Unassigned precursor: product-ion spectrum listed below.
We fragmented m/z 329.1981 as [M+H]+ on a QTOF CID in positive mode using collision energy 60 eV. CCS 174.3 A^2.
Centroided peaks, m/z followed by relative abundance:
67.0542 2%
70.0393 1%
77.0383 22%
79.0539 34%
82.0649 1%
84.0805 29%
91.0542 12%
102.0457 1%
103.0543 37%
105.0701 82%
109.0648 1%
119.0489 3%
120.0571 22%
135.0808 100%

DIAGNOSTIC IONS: 91.0542 = benzyl/tropylium, 84.0805 = tetrahydropyridinium (piperidine type), 77.0383 = phenyl
FORMULA: C18H24N4O2
NAME: 3-(4-methoxyphenyl)-1-[4-(1H-1,2,3-triazol-1-yl)piperidin-1-yl]butan-1-one
SMILES: COc1ccc(C(C)CC(=O)N2CCC(n3ccnn3)CC2)cc1
